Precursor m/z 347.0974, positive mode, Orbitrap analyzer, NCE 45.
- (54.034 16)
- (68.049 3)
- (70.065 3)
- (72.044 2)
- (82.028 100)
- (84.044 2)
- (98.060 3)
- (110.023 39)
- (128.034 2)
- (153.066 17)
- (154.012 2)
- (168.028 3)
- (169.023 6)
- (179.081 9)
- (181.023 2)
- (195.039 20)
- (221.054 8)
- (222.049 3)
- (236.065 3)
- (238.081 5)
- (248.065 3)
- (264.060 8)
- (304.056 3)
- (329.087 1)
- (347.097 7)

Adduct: [M+H]+
Candidate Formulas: C16H15FN4O2S (+0.4 ppm), C15H19FO6S (+4.3 ppm), C21H12F2N2O (-4.8 ppm); 49 CHNOPSFCl formulas within 5 ppm
Formula: C16H15FN4O2S
Fragments: 195.039 C9H8FN2S+; 110.023 C5H4NO2+; 82.028 C4H4NO+
Smiles: Cc1cc(C(=O)N2CCN(c3nc4ccc(F)cc4s3)CC2)no1
